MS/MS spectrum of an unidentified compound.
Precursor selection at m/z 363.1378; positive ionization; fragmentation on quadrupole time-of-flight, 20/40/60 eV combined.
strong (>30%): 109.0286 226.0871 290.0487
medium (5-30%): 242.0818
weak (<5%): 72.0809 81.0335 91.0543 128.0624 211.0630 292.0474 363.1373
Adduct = [M+H]+
Formula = C18H22N2O4S
Smiles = CCN(CC)S(=O)(=O)c1ccc2c(c1)CCN2C(=O)c1occc1C
